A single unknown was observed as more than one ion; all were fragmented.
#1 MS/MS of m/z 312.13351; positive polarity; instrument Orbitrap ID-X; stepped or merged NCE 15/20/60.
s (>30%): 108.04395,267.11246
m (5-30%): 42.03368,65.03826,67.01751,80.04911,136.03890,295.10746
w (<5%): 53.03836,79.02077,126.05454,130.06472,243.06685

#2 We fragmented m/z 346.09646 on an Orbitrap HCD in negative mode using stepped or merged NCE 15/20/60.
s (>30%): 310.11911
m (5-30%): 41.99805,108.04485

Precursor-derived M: 311.1262 from 312.13351 as [M+H]+; 311.1271 from 346.09646 as [M+Cl]-.
Formula	C17H17N3O3
Fragments	from the [M+H]+ precursor, 295.10746 C17H15N2O3+, 267.11246 C16H15N2O2+, 136.03890 C7H6NO2+, 108.04395 C6H6NO+, 42.03368 C2H4N+
Smiles	Cc1cc(C(=O)N2Cc3ccccc3CC2C(N)=O)cc(=O)[nH]1
Name	(3S)-2-(2-hydroxy-6-methylpyridine-4-carbonyl)-1,2,3,4-tetrahydroisoquinoline-3-carboxamide
